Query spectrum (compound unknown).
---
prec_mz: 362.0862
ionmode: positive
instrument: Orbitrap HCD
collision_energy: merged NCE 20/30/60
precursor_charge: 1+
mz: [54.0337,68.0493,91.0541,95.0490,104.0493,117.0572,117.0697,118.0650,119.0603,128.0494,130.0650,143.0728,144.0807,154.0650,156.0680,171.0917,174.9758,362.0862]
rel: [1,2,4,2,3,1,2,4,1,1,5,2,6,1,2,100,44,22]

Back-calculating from [M+H]+, 362.0862 - 1.0073 yields a neutral mass of 361.0789 Da.
Elemental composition C18H14ClF2N3O (-1.2 ppm, RDBE 12), picked from 57 formulas within 5 ppm.
Given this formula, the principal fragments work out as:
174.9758 C7H2ClF2O+, loss of C11H13N3
171.0917 C11H11N2+, loss of C7H4ClF2NO
Pieces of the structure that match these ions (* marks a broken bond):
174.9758 *C(=O)c1cc(F)c(F)cc1Cl
171.0917 *CCc1ccn(-c2ccccc2)n1
Pretty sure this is O=C(NCCc1ccn(-c2ccccc2)n1)c1cc(F)c(F)cc1Cl - formula checks out as C18H14ClF2N3O.
